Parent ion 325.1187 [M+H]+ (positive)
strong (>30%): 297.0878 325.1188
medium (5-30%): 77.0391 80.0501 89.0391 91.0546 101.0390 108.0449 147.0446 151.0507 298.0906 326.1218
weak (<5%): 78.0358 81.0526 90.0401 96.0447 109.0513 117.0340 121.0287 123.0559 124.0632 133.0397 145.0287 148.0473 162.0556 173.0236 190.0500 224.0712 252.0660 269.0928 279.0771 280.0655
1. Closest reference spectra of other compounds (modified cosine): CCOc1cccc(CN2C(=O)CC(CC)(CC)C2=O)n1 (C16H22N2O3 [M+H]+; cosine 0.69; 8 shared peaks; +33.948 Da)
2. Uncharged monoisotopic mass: 324.1110
3. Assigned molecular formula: C18H16N2O4
4. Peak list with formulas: 297.0878 C16H13N2O4+; 151.0507 C7H7N2O2+; 147.0446 C9H7O2+; 108.0449 C6H6NO+; 80.0501 C5H6N+
5. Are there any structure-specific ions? 77.0391 = phenyl
6. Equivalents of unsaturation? 12
7. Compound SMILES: CCOc1cc(CNC(=O)c2cc(=O)c3ccccc3o2)ccn1
8. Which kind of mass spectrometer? Bruker timsTOF Pro 2
9. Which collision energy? stepped 20/40/60 eV
10. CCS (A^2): 184.6
